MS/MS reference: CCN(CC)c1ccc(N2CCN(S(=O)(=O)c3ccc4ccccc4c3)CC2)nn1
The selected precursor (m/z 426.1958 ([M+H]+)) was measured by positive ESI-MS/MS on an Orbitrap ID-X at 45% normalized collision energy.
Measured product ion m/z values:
DOMINANT (above 30% of base peak):
123.0787	166.1213	179.1292	426.1985
INTERMEDIATE (5-30%):
137.0820	192.1369	206.1401	234.1711
